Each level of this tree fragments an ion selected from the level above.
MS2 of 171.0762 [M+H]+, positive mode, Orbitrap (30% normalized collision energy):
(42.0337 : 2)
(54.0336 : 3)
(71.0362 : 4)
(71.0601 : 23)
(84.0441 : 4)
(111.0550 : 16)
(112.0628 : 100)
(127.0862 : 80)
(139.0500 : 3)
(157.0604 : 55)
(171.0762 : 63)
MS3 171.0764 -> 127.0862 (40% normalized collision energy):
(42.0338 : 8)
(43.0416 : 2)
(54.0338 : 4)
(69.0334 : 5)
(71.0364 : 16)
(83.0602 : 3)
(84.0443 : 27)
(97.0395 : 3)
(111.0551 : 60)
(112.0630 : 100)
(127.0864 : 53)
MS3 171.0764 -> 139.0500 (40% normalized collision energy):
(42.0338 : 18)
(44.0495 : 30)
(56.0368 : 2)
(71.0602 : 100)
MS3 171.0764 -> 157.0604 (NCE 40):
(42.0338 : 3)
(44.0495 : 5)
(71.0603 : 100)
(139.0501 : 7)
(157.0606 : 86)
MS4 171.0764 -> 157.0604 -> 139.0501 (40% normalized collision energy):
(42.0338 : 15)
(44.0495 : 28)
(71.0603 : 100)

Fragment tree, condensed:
C7H11N2O3+ -(CO2)-> C6H11N2O+
C7H11N2O3+ -(CH4O)-> C6H7N2O2+
C7H11N2O3+ -(CH2)-> C6H9N2O3+ -(H2O)-> C6H7N2O2+
Proposed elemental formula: C7H10N2O3. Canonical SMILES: COc1c(C(=O)O)c(C)nn1C. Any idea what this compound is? 5-methoxy-1,3-dimethyl-1H-pyrazole-4-carboxylic acid.
